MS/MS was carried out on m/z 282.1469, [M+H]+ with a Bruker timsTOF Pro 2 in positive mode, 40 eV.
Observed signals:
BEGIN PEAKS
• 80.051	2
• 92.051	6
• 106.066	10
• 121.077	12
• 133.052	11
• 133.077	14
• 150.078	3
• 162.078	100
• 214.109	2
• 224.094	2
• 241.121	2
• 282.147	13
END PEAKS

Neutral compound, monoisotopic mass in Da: 281.1389. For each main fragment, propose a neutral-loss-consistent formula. 162.078 C7H8N5+; 133.077 C8H9N2+; 133.052 C6H5N4+; 121.077 C7H9N2+; 106.066 C7H8N+. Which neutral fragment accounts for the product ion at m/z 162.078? C7H8N2. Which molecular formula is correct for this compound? C14H15N7. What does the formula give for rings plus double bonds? 11. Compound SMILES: Cc1ncc2c(n1)CCN(c1ncnc3c1cnn3C)C2.
